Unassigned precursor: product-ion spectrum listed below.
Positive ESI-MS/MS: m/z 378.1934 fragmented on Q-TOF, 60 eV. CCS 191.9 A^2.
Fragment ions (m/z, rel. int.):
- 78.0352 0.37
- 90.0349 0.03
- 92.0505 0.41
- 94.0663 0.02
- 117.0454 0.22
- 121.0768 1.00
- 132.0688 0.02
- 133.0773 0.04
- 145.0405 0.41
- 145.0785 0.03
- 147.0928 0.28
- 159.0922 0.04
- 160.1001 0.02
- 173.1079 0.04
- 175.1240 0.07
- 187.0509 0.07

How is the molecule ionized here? [M+H]+. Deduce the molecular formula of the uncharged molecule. C21H23N5O2. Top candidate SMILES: Cc1cccc(N2CCC(NC(=O)c3c(-c4ccccn4)noc3C)CC2)n1.
